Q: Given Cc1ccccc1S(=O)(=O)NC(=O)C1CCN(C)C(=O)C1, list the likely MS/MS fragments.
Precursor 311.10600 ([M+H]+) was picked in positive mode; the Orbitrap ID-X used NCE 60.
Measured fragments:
91.05388=100 = C7H7+, 44.04933=61 = C2H6N+, 55.05401=29 = C4H7+, 84.08043=26 = C5H10N+, 112.07534=24 = C6H10NO+, 55.01763=14 = C3H3O+, 94.06480=14 = C6H8N+, 140.07037=11 = C7H10NO2+
